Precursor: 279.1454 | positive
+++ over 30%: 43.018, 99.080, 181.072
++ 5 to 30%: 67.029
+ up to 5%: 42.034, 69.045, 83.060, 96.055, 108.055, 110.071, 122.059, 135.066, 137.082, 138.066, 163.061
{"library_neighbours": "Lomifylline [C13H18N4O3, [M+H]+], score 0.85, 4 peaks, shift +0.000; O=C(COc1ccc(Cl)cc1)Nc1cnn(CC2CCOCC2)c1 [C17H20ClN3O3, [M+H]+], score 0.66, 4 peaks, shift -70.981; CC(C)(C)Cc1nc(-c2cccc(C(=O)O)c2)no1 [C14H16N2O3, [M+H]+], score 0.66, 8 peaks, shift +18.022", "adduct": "[M+H]+", "formula": "C13H18N4O3", "precursor_ion": "C13H19N4O3+", "fragments": "181.072 C7H9N4O2+, 163.061 C7H7N4O+, 99.080 C6H11O+, 43.018 C2H3O+", "smiles": "CC(=O)CCCCOc1nc(=O)n(C)c2ncn(C)c12", "instrument": "Orbitrap ID-X, MSn scans merged into one pseudo-MS2", "collision_energy": "NCE 15/20/40/60 merged"}
